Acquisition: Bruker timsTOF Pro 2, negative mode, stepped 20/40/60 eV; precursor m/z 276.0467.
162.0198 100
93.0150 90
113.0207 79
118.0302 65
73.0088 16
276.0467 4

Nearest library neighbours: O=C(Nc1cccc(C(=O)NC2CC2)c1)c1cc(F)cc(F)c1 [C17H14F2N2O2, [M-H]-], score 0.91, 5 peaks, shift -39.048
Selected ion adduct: [M-H]-
Enter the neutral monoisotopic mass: 277.0550
Possible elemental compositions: C17H8FNO2 (+0.3 ppm), C10H16NO4PS (+0.8 ppm), C14H9F2NO3 (-3.9 ppm), C12H8F5NO (+5.0 ppm); 48 CHNOPSFCl formulas within 10 ppm
Molecular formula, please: C14H9F2NO3
Annotate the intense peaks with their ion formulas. 162.0198 C8H4NO3-, 118.0302 C7H4NO-, 113.0207 C6H3F2-, 93.0150 C6H2F-, 73.0088 C6H-
Compound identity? 4-(2,6-difluorobenzamido)benzoic acid
Top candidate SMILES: O=C(O)c1ccc(NC(=O)c2c(F)cccc2F)cc1
